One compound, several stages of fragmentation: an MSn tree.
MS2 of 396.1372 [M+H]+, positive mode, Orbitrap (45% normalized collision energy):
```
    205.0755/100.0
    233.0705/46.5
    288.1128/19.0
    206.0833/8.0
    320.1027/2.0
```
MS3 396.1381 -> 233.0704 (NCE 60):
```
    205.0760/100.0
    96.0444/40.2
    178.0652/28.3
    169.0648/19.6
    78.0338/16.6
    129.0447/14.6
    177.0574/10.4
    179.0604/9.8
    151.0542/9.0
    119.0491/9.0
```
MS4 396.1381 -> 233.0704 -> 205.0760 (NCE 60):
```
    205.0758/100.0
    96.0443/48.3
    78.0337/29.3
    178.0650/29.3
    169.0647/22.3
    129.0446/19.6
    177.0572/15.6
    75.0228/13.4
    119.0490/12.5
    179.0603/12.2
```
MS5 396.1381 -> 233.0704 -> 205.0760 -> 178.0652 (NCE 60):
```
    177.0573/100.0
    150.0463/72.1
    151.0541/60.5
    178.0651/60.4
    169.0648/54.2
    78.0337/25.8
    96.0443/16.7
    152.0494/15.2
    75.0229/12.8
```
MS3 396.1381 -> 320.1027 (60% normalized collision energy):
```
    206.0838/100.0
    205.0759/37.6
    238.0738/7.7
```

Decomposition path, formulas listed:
C21H22N3O3S+ -(C6H13NO2S)-> C15H9N2O+ -(CO)-> C14H9N2+ -(CHN)-> C13H8N+
C21H22N3O3S+ -(C3H8S)-> C18H14N3O3+
{"formula": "C21H21N3O3S", "class": "Amino acids, peptides, and analogues", "smiles": "COC(=O)C(CCSC)NC(=O)c1cc(-c2ccccn2)nc2ccccc12"}
